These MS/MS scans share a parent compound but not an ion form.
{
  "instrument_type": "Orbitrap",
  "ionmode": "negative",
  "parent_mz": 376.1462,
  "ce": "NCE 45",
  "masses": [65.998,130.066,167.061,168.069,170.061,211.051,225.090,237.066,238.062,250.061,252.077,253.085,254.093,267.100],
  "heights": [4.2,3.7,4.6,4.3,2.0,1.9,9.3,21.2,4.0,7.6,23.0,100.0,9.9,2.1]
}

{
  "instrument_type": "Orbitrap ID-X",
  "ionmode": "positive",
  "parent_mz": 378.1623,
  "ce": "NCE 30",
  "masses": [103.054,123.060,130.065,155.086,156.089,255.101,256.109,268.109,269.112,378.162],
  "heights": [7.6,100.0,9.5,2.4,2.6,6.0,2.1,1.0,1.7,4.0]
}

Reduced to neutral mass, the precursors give 377.1535 from 376.1462 as [M-H]-, 377.1550 from 378.1623 as [M+H]+.
{"formula": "C22H20FN3O2", "fragments": "from the [M-H]- precursor, 254.093 C14H12N3O2-, 253.085 C14H11N3O2-, 252.077 C14H10N3O2-, 250.061 C14H8N3O2-, 237.066 C14H9N2O2-", "class": "Organic acids and derivatives > Carboxylic acids and derivatives > Amino acids, peptides, and analogues", "name": "IM-12", "smiles": "Cc1[nH]c2ccccc2c1C1=C(NCCc2ccc(F)cc2)C(=O)N(C)C1=O"}
